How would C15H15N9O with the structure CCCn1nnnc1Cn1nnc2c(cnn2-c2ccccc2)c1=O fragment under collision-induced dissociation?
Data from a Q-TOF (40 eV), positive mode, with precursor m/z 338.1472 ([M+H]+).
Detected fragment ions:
<masses>77.0385 89.0387 113.0390 115.0546 116.0498 129.0456 141.0450 143.0368 143.0606 144.0481 169.0397 171.0558</masses>
<heights>64.9 23.5 33.7 21.5 88.3 20.4 33.0 20.3 32.9 38.5 29.1 100.0</heights>
Collision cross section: 181.1
